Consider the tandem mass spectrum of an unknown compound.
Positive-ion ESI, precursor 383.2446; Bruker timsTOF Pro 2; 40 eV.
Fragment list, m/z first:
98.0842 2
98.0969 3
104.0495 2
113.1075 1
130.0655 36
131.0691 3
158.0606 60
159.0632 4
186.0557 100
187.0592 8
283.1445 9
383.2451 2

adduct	[M+H]+
formula	C22H30N4O2
smiles	c1cccc(-c2nc(C)c(C(=O)N3CCC(CN4CCN(C)CC4)CC3)o2)c1
